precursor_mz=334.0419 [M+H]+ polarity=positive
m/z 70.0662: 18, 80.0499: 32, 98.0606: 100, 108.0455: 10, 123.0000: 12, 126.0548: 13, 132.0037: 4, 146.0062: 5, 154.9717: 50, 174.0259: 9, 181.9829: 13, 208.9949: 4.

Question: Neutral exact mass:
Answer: 333.0339
Question: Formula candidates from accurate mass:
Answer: C8H12ClN9S2 (+0.2 ppm), C15H12ClN3O2S (+2.2 ppm), C12H10ClF6NO (-2.7 ppm), C8H9ClFN9OS (+6.9 ppm), C11H16N3O3PS2 (-7.3 ppm); 92 CHNOPSFCl formulas within 10 ppm
Question: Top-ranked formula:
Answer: C15H12ClN3O2S
Question: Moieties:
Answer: lactam; benzene ring; thiophene; aryl chloride
Question: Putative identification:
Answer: 4-[3-(3-chloro-1-benzothiophen-2-yl)-1,2,4-oxadiazol-5-yl]piperidin-2-one
Question: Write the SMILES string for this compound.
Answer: O=C1CC(c2nc(-c3sc4ccccc4c3Cl)no2)CCN1
Question: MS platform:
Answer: Bruker timsTOF Pro 2
Question: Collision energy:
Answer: 60 eV
Question: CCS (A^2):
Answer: 177.1
